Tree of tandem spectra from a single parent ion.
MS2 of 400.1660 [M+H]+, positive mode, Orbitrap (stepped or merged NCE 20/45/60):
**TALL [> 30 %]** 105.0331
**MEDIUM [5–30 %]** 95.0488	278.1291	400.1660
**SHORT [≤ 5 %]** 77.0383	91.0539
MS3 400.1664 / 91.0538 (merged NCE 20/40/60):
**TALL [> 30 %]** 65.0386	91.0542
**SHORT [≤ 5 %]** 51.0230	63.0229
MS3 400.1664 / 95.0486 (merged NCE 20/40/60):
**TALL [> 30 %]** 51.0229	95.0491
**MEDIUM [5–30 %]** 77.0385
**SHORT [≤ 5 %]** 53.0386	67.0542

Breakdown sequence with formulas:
C24H22N3O3+, minus C17H15N3O3 gives C7H7+
{"formula": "C24H21N3O3", "class": "Organoheterocyclic compounds / Benzimidazoles", "smiles": "O=C(O)c1ccc2c(c1)nc(NC(=O)c1ccccc1)n2CCCc1ccccc1"}
